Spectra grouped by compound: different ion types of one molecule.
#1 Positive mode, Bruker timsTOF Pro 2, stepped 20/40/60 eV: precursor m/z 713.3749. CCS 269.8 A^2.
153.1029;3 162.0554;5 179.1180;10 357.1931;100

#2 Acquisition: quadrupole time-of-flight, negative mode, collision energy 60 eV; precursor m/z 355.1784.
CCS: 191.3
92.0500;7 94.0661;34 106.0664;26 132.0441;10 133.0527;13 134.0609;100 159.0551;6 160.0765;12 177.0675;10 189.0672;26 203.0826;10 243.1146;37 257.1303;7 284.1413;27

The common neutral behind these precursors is 356.1838 from 713.3749 as [2M+H]+, 356.1857 from 355.1784 as [M-H]-.
1. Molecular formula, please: C19H24N4O3
2. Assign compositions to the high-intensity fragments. from the [2M+H]+ precursor, 357.1931 C19H25N4O3+, 179.1180 C10H15N2O+, 162.0554 C9H8NO2+, 153.1029 C8H13N2O+
3. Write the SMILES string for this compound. CCc1nnc(C2CCCN(C(=O)c3cc(C4CC4)[nH]c(=O)c3)C2C)o1
